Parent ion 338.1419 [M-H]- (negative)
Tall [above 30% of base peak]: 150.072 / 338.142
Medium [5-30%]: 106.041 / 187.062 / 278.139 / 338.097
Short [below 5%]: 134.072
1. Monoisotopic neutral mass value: 339.1495
2. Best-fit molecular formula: C18H18FN5O
3. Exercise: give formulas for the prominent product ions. 278.139 C16H16N5-; 187.062 C9H7N4O-; 150.072 C9H9FN-; 106.041 C5H4N3-
4. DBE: 12
5. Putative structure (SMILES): c1(F)ccc(NC(=O)c2cn(C)nc2-c2cnn(C)c2)cc1C1CC1
6. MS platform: Orbitrap ID-X
7. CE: NCE 20
